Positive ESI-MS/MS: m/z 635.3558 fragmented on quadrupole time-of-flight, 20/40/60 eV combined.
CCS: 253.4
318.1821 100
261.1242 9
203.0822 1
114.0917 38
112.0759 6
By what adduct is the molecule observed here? [2M+H]+. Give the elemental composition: C17H23N3O3. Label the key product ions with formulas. 318.1821 C17H24N3O3+; 261.1242 C14H17N2O3+; 114.0917 C6H12NO+; 112.0759 C6H10NO+. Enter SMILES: CC1CN(CC(=O)Nc2cccc(C(=O)NC3CC3)c2)CCO1.
